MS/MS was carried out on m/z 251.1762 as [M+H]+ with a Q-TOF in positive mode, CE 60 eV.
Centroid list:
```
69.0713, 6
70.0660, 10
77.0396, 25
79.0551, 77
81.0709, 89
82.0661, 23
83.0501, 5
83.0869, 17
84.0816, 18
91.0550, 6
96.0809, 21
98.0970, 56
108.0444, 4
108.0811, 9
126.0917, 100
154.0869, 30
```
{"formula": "C14H22N2O2", "smiles": "O=C1NCCCCC1CC(=O)NC1C=CCCC1"}
